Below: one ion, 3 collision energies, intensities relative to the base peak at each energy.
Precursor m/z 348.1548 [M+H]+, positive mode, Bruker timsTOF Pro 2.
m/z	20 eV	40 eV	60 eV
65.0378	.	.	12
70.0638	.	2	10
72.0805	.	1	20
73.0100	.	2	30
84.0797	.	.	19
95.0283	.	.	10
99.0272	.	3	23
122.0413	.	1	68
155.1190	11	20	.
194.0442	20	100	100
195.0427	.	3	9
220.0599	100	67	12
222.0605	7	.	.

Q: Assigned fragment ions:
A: 220.0599 C12H11FNS+, 95.0283 C6H4F+, 84.0797 C5H10N+, 72.0805 C4H10N+
Q: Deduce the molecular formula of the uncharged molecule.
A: C18H22FN3OS
Q: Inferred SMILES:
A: c1(-c2ccc(F)cc2)nc(C)c(C(C)NCC(=O)N2CCCC2)s1
Q: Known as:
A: 2-({1-[2-(4-fluorophenyl)-4-methyl-1,3-thiazol-5-yl]ethyl}amino)-1-(pyrrolidin-1-yl)ethan-1-one
